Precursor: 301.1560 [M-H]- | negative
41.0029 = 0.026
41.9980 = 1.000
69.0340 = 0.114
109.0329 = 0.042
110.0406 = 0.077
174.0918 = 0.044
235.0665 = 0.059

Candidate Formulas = C17H22N2O3 (+0.8 ppm), C10H22N8OS (-1.5 ppm), C14H26ClF3O (+2.8 ppm), C13H26F3O2P (+3.4 ppm); 12 CHNOPSFCl formulas within 5 ppm
Formula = C17H22N2O3
Groups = amide; alcohol; benzene ring; piperidine
Smiles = NC(=O)C1(O)CCN(C(=O)C2(Cc3ccccc3)CC2)CC1
Instrument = Orbitrap ID-X
Collision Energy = NCE 60
